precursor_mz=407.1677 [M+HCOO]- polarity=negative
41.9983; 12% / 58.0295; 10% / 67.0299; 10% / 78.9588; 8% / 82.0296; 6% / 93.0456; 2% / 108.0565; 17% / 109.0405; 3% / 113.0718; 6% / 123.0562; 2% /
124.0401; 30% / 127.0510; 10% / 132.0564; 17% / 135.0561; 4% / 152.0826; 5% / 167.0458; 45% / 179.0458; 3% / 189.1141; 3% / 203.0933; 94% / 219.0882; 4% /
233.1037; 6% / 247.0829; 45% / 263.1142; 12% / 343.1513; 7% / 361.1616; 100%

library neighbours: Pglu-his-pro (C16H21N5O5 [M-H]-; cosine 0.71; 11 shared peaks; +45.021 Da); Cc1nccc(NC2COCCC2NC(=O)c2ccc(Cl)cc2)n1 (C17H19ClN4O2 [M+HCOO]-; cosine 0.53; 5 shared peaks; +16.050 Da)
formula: C16H22N6O4
neutral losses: CH2O2 (formic acid from the adduct) to 361.1616
class: Carboxylic acids and derivatives / Amino acids, peptides, and analogues
smiles: NC(=O)C1CCCN1C(=O)C(Cc1cnc[nH]1)NC(=O)C1CCC(=O)N1
name: protirelin
reported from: Homo sapiens
instrument: Orbitrap ID-X, MSn scans merged into one pseudo-MS2
collision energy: NCE 15/20/40/60 merged
